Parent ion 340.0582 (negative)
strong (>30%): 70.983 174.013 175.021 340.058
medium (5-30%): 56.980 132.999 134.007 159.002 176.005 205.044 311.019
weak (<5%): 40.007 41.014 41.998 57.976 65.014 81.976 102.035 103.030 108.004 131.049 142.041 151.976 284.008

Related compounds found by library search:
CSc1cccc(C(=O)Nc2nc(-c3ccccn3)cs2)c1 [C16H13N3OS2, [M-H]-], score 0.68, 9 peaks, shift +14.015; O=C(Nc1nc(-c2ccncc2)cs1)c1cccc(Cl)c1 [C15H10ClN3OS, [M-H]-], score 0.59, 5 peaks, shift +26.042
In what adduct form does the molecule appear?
[M-H]-
Formula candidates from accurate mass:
C17H15N3OS2 (-0.5 ppm), C9H16F4NO6P (+1.0 ppm), C12H7F4N7O (+1.9 ppm); 48 CHNOPSFCl formulas within 5 ppm
Which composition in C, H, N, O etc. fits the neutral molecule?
C17H15N3OS2
Degree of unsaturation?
12
Functional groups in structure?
amide, thioether, benzene ring, pyridine, thiazole
Translate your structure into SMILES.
CCSc1ccc(C(=O)Nc2nc(-c3cccnc3)cs2)cc1
So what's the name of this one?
4-(ethylthio)-N-(4-(pyridin-3-yl)thiazol-2-yl)benzamide
Instrument:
Orbitrap ID-X, MSn scans merged into one pseudo-MS2
Which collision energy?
stepped or merged NCE 20/40/45/60
